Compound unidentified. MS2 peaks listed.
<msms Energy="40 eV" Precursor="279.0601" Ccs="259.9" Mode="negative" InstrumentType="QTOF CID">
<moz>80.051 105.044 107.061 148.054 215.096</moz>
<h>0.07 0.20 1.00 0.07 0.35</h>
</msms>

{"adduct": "[M-H]-", "neutral_mass": "280.0682", "fragments": "107.061 C6H7N2-", "formula": "C13H13FN2O2S", "groups": "aniline nitrogen; sulfonamide; benzene ring; pyridine; aryl fluoride", "name": "4-fluoro-3-methyl-N-(4-methylpyridin-2-yl)benzene-1-sulfonamide", "smiles": "Cc1ccnc(NS(=O)(=O)c2ccc(F)c(C)c2)c1"}
